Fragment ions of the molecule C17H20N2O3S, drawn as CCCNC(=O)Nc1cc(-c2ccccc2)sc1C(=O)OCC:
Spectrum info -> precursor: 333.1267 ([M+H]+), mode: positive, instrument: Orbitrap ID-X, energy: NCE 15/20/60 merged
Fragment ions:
Tall (over 30%) | 202.0321
Medium (5 to 30%) | 248.0741,130.0649
Short (up to 5%) | 147.0261
